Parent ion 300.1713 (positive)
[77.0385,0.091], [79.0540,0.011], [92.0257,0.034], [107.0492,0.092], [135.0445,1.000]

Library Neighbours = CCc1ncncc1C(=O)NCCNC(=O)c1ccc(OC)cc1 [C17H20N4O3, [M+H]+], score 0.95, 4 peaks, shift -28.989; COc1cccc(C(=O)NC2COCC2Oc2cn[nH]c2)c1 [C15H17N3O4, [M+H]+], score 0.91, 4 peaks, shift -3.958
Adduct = [M+H]+
Candidate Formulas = C14H22FN3O3 (-1.7 ppm), C17H21N3O2 (+2.2 ppm), C16H26ClNO2 (-4.0 ppm), C12H21F4N3O (+6.5 ppm), C12H19F2N7 (-9.9 ppm); 22 CHNOPSFCl formulas within 10 ppm
Formula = C17H21N3O2
Diagnostic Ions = 135.0445 = methylenedioxybenzyl or methoxybenzoyl; 77.0385 = phenyl
Rdbe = 9
Smiles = c1cc(C(=O)N2CCCC(c3cc(C)[nH]n3)C2)ccc1OC
Instrument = Bruker timsTOF Pro 2
Collision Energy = 40 eV
Ccs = 171.5
